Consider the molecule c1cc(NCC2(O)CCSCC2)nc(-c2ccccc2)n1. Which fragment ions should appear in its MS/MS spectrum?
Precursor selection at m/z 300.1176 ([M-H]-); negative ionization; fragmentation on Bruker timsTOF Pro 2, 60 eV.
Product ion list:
'65.0153': 6 / '77.0406': 9 C6H5- / '79.0305': 5 C4H3N2-
'92.0256': 4 C4H2N3- / '102.0352': 8 / '128.0491': 5
'143.0596': 3 / '153.0452': 3 C10H5N2- / '155.0608': 32 C10H7N2-
'157.0768': 14 C10H9N2- / '169.0754': 4 C11H9N2- / '170.0726': 100 C10H8N3-
'181.0756': 2 C12H9N2- / '183.0932': 3 / '184.0883': 12 C11H10N3-
